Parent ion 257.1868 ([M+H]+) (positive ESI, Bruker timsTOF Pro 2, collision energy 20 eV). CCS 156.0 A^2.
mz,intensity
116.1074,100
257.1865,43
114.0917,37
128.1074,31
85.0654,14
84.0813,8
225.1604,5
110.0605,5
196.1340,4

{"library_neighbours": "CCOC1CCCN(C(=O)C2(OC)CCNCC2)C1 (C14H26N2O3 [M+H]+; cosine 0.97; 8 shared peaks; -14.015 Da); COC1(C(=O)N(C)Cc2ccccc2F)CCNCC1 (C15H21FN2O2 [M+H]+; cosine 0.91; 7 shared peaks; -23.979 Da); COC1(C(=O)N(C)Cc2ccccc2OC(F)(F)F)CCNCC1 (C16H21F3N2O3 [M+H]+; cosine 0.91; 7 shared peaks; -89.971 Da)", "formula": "C13H24N2O3", "fragments": "128.1074 C7H14NO+; 116.1074 C6H14NO+; 114.0917 C6H12NO+", "groups": "amide, methoxy, secondary amine, piperidine", "smiles": "C1CC(OC)CN(C(=O)C2(OC)CCNCC2)C1"}
